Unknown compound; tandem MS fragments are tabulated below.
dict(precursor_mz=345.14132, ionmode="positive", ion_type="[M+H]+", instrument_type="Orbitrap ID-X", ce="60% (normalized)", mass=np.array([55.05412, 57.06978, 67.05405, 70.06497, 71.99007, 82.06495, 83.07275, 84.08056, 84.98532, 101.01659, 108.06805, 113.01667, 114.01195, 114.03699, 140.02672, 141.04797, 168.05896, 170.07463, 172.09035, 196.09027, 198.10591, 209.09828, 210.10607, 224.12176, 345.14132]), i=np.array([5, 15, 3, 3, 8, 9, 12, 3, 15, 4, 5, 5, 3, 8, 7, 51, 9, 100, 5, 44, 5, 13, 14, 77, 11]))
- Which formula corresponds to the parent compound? C14H24N4O2S2
- Which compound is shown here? N-[1-(5-tert-butyl-1,3,4-thiadiazol-2-yl)piperidin-3-yl]cyclopropanesulfonamide
- Inferred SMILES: CC(C)(C)c1nnc(N2CCCC(NS(=O)(=O)C3CC3)C2)s1
